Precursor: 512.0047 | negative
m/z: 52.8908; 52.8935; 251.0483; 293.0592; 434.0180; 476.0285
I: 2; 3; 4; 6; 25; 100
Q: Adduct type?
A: [M+Cl]-
Q: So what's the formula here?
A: C20H20BrN3O4S
Q: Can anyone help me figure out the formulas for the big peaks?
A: 476.0285 C20H19BrN3O4S-, 434.0180 C18H17BrN3O3S-
Q: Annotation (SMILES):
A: Brc1ccc(CNS(=O)(=O)c2cc(-c3c(C)noc3NC(C)=O)ccc2C)cc1
Q: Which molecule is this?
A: N-[4-(3-{[(4-BROMOPHENYL)METHYL]SULFAMOYL}-4-METHYLPHENYL)-3-METHYL-1,2-OXAZOL-5-YL]ACETAMIDE
Q: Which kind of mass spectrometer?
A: Orbitrap ID-X
Q: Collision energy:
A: 20% (normalized)
